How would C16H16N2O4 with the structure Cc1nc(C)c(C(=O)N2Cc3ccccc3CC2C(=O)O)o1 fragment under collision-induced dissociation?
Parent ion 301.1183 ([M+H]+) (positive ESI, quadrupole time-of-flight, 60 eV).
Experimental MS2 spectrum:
- S (30-100%): 130.0660
- M (5-30%): 84.0456; 98.0609; 103.0551; 105.0708; 115.0550; 117.0594; 132.0815
